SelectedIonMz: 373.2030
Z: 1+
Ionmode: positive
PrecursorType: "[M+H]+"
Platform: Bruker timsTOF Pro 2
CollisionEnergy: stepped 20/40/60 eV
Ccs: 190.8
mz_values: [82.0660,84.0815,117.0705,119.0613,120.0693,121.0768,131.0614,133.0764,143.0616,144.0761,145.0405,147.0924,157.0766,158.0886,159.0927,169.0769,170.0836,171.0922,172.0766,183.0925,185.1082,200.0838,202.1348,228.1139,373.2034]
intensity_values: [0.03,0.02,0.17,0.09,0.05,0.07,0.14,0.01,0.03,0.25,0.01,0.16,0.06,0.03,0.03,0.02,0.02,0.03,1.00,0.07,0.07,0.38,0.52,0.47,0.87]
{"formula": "C23H24N4O", "smiles": "Cc1ccc2[nH]c(C(=O)N3CCC(c4c[nH]c5ncccc45)CC3)cc2c1C", "name": "4,5-dimethyl-2-(4-{1H-pyrrolo[2,3-b]pyridin-3-yl}piperidine-1-carbonyl)-1H-indole"}
